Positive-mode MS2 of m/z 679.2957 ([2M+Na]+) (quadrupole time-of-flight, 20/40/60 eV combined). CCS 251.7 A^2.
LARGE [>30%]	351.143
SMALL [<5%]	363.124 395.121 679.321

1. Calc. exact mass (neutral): 328.1535
2. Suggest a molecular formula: C17H20N4O3
3. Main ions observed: 351.143 C17H20N4NaO3+
